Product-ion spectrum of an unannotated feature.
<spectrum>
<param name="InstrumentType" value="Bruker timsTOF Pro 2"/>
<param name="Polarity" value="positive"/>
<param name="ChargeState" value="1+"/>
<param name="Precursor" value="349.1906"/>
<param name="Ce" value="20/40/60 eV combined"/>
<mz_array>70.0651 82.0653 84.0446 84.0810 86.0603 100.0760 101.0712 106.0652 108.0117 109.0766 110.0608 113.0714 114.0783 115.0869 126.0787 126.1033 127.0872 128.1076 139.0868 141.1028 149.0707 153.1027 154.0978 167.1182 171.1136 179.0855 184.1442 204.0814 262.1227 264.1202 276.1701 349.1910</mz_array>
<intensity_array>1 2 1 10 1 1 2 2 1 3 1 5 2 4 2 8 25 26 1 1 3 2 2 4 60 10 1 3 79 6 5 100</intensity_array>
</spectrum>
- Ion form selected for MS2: [M+H]+
- Neutral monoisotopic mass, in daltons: 348.1831
- Can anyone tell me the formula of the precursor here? C14H29N4O4S+
- What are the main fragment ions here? 262.1227 C10H20N3O3S+, 171.1136 C8H15N2O2+, 128.1076 C7H14NO+, 127.0872 C6H11N2O+, 84.0810 C5H10N+
- What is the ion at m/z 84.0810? C5H10N+
- Neutral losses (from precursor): C4H9NO (morpholine) to 262.1227
- Any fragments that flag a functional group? 84.0810 = tetrahydropyridinium (piperidine type)
- Top-ranked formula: C14H28N4O4S
- Hydrogen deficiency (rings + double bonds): 3
- Which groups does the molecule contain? tertiary amine; sulfonamide; urea; piperidine; morpholine
- Structure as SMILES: CC(CN1CCOCC1)NC(=O)N1CCCC(NS(C)(=O)=O)C1
